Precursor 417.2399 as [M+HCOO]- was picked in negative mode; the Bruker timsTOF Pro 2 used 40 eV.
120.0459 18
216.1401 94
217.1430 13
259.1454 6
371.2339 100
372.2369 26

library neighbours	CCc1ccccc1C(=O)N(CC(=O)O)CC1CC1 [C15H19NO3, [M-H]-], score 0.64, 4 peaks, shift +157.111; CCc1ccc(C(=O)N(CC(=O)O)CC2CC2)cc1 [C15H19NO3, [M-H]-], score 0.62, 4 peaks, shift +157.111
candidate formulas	C13H34FN6O3P (+0.8 ppm), C22H32N2O3 (+1.1 ppm), C19H36ClF3O (+2.7 ppm), C16H34F2N2O5 (-5.1 ppm), C22H32F4 (-6.2 ppm); 30 CHNOPSFCl formulas within 10 ppm
formula	C22H32N2O3
fragments	371.2339 C22H31N2O3-, 259.1454 C15H19N2O2-, 216.1401 C14H18NO-, 120.0459 C7H6NO-
smiles	CCC1(C(=O)NCC2CCCCC2O)CCN(C(=O)c2ccccc2)CC1
